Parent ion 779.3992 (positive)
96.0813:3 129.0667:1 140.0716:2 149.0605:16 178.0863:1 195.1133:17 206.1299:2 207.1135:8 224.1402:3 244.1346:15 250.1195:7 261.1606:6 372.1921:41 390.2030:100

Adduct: [2M+H]+
Formula: C20H27N3O5
Smiles: O=C1NCCC1C(=O)NCC1(O)CCN(C(=O)c2occ3c2CCCC3)CC1
Instrument: Bruker timsTOF Pro 2
Collision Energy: 20/40/60 eV combined
Ccs: 277.2
